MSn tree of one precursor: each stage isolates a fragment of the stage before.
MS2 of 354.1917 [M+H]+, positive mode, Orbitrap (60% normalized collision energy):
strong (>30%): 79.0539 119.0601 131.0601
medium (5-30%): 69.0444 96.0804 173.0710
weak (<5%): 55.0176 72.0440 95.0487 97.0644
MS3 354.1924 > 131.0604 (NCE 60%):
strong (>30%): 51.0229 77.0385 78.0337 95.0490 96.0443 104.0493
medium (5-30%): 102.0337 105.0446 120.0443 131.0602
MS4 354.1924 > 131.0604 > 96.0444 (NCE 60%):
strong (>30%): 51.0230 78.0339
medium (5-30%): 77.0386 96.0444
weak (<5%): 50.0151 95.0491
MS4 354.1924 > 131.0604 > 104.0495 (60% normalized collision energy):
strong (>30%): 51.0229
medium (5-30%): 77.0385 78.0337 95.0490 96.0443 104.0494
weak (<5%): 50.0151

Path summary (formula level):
C19H24N5O2+ -(C11H17N3O2)-> C8H7N2+ -(CHN)-> C7H6N+
{"formula": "C19H23N5O2", "smiles": "c1cc2cccnc2n1CCC(=O)NC1CC(Cn2cccn2)CC1O"}
